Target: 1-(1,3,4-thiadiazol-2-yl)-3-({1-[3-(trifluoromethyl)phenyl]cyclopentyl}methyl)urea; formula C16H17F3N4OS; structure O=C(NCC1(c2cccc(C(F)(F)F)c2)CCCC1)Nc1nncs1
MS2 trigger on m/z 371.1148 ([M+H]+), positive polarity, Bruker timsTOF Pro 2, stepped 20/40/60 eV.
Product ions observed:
102.012 100
104.008 5
371.115 8
CCS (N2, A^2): 175.3
